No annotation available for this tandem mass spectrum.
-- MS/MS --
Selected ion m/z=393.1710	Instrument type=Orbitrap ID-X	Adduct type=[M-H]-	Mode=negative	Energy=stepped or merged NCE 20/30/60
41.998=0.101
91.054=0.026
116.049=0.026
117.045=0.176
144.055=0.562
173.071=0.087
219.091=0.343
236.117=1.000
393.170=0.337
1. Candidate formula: C25H22N4O
2. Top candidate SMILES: c1(CC(NC(=O)Cn2ccc3ccccc32)c2nc3ccccc3[nH]2)ccccc1
